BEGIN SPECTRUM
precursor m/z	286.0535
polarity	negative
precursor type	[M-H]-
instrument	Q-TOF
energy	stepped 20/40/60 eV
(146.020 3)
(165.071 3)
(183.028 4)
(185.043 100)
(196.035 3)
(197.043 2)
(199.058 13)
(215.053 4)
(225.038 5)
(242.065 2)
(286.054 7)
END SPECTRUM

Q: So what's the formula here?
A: C15H13NO3S
Q: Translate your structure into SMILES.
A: O=C(O)CNC(=O)c1cc2c(s1)-c1ccccc1CC2
